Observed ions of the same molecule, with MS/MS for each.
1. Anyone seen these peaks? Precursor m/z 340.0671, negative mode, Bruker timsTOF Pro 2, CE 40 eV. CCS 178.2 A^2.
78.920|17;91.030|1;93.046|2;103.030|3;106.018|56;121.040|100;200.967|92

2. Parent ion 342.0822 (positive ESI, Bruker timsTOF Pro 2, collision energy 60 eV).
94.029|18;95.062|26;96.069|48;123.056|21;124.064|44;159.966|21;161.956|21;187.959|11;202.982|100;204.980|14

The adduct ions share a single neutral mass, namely 341.0744 from 340.0671 as [M-H]-; 341.0749 from 342.0822 as [M+H]+.
Q: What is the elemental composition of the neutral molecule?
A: C14H20BrN3O2
Q: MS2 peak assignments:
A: from the [M-H]- precursor, 200.967 C6H6BrN2O-, 121.040 C6H5N2O-, 78.920 Br-
Q: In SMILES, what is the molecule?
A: CC(C)C1(CNC(=O)Nc2cc(=O)n(C)cc2Br)CC1
